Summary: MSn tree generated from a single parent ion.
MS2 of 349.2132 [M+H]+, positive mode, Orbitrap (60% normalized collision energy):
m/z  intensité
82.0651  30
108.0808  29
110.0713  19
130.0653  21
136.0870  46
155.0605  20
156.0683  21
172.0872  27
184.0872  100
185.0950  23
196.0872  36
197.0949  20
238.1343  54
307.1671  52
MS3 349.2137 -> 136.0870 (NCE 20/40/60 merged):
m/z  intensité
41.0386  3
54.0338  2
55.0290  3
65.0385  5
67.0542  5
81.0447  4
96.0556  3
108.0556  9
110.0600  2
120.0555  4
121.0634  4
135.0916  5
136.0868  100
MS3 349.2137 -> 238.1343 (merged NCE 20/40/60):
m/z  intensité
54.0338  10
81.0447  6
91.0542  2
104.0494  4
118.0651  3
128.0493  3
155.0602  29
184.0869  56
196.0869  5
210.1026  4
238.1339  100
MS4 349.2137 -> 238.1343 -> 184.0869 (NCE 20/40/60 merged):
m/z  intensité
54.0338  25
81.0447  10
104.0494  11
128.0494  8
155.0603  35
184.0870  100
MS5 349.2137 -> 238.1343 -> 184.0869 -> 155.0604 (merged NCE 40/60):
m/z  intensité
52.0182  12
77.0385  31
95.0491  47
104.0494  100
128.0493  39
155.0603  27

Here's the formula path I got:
C20H25N6+ -(C13H15N3)-> C7H10N3+
C20H25N6+ -(C5H9N3)-> C15H16N3+ -(C4H6)-> C11H10N3+ -(CH3N)-> C10H7N2+
formula: C20H24N6
smiles: CC(C)n1cnnc1C1CCN(c2ccnc(-c3ccccc3)n2)CC1
